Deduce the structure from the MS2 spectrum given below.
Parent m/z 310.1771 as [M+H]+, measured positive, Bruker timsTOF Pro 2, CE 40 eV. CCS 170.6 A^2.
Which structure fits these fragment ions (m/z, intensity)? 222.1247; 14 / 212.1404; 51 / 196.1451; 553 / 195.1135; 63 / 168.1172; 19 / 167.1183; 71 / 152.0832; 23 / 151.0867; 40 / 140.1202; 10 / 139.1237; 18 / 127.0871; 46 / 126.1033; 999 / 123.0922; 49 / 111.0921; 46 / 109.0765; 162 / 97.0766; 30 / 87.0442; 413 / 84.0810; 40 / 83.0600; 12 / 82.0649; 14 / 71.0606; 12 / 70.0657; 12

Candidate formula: C15H23N3O4. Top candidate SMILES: CC(C)c1nc(C2CCCN(C(=O)C3COCCO3)C2)no1.
